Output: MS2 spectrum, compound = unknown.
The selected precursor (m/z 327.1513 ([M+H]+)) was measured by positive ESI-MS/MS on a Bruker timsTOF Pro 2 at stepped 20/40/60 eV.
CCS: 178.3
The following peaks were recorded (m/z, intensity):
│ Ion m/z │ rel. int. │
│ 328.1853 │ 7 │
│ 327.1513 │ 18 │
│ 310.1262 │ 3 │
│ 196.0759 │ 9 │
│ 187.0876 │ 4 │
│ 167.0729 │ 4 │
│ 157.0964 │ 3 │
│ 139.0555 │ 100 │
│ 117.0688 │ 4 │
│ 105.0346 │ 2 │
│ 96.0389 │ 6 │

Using [M+H]+, the arithmetic 327.1513 - 1.0073 gives 326.1440 Da for M.
Elemental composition C19H19FN2O2 (+3.0 ppm, RDBE 11), picked from 44 formulas within 10 ppm.
Candidate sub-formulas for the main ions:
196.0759 C13H10NO+, loss of C6H10FNO
167.0729 C12H9N+, loss of C7H11FNO2
139.0555 C8H8FO+, loss of C11H12N2O
117.0688 C9H9+, loss of C10H11FN2O2
96.0389 C6H5F+, loss of C13H15N2O2
Assigned: 1'-[(3-fluoro-4-methoxyphenyl)methyl]-1,2-dihydrospiro[indole-3,3'-pyrrolidin]-2-one / C19H19FN2O2 / COc1ccc(CN2CCC3(C2)C(=O)Nc2ccccc23)cc1F
